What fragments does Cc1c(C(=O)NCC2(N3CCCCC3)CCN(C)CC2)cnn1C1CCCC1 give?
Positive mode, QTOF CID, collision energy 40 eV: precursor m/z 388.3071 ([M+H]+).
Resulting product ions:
strong (>30%): 109.0404 177.1031
medium (5-30%): 260.1765 303.2187
weak (<5%): 192.1139
CCS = 203.7
